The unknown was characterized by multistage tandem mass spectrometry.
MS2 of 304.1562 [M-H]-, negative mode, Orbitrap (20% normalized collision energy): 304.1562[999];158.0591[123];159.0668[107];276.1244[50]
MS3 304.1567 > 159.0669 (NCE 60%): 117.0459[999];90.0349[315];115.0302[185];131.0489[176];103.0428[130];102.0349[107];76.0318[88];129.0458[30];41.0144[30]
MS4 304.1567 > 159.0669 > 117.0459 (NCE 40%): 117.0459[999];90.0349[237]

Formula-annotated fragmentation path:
C18H18N5- -(C10H11N)-> C8H7N4- -(CH2N2)-> C7H5N2-
Based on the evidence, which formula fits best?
C18H19N5
Tentative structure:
c1cc(NCc2ccc(C3CCC3)nc2)cc(-c2ncn[nH]2)c1
